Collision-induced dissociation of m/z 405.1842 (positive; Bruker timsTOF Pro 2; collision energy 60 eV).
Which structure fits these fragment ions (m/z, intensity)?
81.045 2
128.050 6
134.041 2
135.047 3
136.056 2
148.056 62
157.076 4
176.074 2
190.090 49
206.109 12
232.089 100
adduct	[M+H]+
formula	C22H21FN6O
smiles	c1(C)nccn1-c1ccc(CNC(=O)NCc2ccc(-c3ccn[nH]3)cc2)cc1F
